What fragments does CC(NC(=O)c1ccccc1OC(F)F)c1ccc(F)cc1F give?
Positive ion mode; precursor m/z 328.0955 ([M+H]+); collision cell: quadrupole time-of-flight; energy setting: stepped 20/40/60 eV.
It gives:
#1 [141.052:999]
#2 [121.034:804]
#3 [168.046:457] "C8H7FNO2+"
#4 [101.039:323]
#5 [188.053:46] "C8H8F2NO2+"
#6 [75.023:40] "C6H3+"
#7 [93.034:40] "C6H5O+"
#8 [328.096:33] "C16H14F4NO2+"
#9 [171.026:30] "C8H5F2O2+"
#10 [95.030:25] "C6H4F+"
#11 [148.040:24] "C8H6NO2+"
CCS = 167.4
